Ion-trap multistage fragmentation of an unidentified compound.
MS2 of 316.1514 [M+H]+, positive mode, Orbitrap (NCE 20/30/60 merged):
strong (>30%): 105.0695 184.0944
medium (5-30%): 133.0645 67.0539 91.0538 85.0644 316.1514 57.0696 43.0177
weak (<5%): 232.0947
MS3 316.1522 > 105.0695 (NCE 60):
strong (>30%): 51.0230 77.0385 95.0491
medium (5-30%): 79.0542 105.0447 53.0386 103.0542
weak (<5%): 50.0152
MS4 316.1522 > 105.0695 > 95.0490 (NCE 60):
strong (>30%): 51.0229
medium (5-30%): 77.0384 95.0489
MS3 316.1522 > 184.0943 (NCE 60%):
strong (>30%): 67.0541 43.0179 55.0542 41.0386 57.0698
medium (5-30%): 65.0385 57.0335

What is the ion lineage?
C16H21F3NO2+ -(C8H12F3NO2)-> C8H9+
C16H21F3NO2+ -(C9H8O)-> C7H13F3NO+
{"formula": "C16H20F3NO2", "smiles": "O=C(CCc1ccccc1)N(CC(F)(F)F)C1CCOCC1"}
